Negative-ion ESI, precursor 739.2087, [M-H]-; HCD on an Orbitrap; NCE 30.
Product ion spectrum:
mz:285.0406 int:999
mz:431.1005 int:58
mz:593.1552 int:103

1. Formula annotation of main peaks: 431.1005 C21H19O10-, 285.0406 C15H9O6-
2. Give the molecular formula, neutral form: C33H40O19
3. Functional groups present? phenol; alcohol; glycoside; benzene ring
4. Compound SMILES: CC1OC(Oc2c(-c3ccc(O)cc3)oc3cc(OC4OC(C)C(O)C(O)C4OC4OC(CO)C(O)C(O)C4O)cc(O)c3c2=O)C(O)C(O)C1O
5. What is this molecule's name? Grosvenorine
6. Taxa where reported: Sedum sarmentosum
